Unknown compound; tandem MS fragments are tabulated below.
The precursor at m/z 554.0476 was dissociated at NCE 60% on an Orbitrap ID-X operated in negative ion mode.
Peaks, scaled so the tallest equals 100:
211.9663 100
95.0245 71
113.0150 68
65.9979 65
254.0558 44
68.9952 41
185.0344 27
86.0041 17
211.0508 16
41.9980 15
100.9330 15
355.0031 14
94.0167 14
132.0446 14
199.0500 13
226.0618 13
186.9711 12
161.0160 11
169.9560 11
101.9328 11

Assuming [M-H]-, what neutral mass results? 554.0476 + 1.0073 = 555.0549 Da.
361 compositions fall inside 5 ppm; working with C22H17Cl2F6N3O3 (-0.4 ppm; RDBE 12).
Fragment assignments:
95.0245 C4H3N2O-, loss of C18H13Cl2F6NO2
68.9952 CF3-, loss of C21H16Cl2F3N3O3
65.9979 C3NO-, loss of C19H16Cl2F6N2O2
41.9980 CNO-, loss of C21H16Cl2F6N2O2; cyanate
Which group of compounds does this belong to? Benzene and substituted derivatives / Benzoic acids and derivatives
The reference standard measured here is Fluralaner, C22H17Cl2F6N3O3, Cc1cc(C2=NOC(c3cc(Cl)cc(Cl)c3)(C(F)(F)F)C2)ccc1C(=O)NCC(=O)NCC(F)(F)F.
